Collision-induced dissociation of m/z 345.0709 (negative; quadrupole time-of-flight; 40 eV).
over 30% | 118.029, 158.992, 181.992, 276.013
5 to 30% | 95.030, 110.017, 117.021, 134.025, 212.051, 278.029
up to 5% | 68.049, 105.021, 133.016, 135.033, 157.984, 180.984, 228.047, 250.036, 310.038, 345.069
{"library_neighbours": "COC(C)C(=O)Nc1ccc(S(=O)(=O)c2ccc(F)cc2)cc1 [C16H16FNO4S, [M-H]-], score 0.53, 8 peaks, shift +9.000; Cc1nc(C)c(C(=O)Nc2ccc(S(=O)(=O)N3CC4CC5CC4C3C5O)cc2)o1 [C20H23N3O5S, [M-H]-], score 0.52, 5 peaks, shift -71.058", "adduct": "[M-H]-", "formula": "C17H15FN2O3S", "smiles": "CC(C)(C#N)C(=O)Nc1ccc(S(=O)(=O)c2ccc(F)cc2)cc1"}
